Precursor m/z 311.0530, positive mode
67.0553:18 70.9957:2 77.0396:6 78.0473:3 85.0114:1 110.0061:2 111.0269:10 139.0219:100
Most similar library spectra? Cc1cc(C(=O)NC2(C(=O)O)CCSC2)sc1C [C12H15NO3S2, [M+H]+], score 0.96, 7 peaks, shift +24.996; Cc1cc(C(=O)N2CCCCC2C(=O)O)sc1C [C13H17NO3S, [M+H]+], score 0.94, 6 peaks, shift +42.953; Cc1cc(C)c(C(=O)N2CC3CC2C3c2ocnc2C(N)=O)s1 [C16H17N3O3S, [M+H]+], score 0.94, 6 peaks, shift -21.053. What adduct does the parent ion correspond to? [M+H]+. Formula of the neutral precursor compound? C13H14N2O3S2. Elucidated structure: Cc1cc(C(=O)NCc2nc(C(=O)O)c(C)s2)sc1C. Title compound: 2-{[(4,5-dimethylthiophen-2-yl)formamido]methyl}-5-methyl-1,3-thiazole-4-carboxylic acid. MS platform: Bruker timsTOF Pro 2. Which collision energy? 60 eV. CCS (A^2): 172.1.
